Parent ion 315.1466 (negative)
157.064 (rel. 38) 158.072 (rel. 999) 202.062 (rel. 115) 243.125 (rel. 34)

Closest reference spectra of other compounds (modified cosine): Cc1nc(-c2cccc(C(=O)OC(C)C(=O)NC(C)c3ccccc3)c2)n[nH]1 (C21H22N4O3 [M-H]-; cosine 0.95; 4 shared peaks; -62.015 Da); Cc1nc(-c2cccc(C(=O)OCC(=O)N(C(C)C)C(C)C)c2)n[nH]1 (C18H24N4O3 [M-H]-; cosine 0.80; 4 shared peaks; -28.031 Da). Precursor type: [M-H]-. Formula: C16H20N4O3. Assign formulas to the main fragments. 243.125 C13H15N4O-, 202.062 C10H8N3O2-, 158.072 C9H8N3-. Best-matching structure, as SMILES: Cc1nc(-c2cccc(C(=O)OC(C)C(=O)NC(C)C)c2)n[nH]1. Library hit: 1-[(propan-2-yl)carbamoyl]ethyl 3-(5-methyl-1H-1,2,4-triazol-3-yl)benzoate. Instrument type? Bruker timsTOF Pro 2. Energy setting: 40 eV. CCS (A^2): 179.7.
